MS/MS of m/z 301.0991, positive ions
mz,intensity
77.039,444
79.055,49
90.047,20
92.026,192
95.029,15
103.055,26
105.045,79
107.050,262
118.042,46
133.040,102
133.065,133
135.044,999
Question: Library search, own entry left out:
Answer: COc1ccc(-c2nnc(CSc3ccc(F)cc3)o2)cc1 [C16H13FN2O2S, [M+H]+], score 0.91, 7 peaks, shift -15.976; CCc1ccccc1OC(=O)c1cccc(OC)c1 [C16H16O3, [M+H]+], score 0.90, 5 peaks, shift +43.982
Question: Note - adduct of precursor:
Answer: [M+H]+
Question: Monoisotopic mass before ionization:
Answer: 300.0910
Question: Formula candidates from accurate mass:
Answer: C16H13FN2O3 (+2.7 ppm), C8H18ClFN6OS (-5.7 ppm), C16H13F5 (-6.4 ppm), C11H19F2O5P (-6.6 ppm), C11H22ClFN2S2 (+7.1 ppm); 50 CHNOPSFCl formulas within 10 ppm
Question: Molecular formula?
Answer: C16H13FN2O3
Question: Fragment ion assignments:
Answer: 107.050 C7H7O+; 92.026 C6H4O+; 77.039 C6H5+
Question: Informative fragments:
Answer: 77.039 = phenyl
Question: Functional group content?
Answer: methoxy, benzene ring, aryl fluoride
Question: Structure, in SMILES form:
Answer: COc1ccc(-c2nnc(COc3ccccc3F)o2)cc1
Question: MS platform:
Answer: Bruker timsTOF Pro 2
Question: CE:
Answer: 60 eV
Question: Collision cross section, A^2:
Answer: 169.8
